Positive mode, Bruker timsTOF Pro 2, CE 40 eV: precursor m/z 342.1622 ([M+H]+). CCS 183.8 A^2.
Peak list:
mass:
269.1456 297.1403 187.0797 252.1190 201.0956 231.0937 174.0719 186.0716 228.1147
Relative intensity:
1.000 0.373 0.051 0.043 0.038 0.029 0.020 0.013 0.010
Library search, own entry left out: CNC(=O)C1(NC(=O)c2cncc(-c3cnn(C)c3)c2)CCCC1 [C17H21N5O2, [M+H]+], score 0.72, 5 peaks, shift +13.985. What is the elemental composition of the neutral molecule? C19H20FN3O2. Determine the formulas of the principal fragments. 297.1403 C18H18FN2O+; 269.1456 C17H18FN2+; 187.0797 C12H10FN+. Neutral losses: CH3NO (formamide (or NH3 + CO)) to 297.1403. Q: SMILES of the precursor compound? NC(=O)C1(NC(=O)c2cc(C3CC3)nc3ccc(F)cc23)CCCC1. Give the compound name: N-(1-carbamoylcyclopentyl)-2-cyclopropyl-6-fluoroquinoline-4-carboxamide.
